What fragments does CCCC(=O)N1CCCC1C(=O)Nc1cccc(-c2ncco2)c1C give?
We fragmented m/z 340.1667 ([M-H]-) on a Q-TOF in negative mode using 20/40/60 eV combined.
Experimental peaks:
Dominant [> 30 %]: m/z 270.125 [C15H16N3O2-] 173.072 [C10H9N2O-]
Intermediate [5–30 %]: m/z 340.167 [C19H22N3O3-] 252.114 [C15H14N3O-] 228.115 [C13H14N3O-] 131.061 [C8H7N2-]
Minor [≤ 5 %]: m/z 171.056 [C10H7N2O-] 145.077 [C9H9N2-]
CCS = 187.2
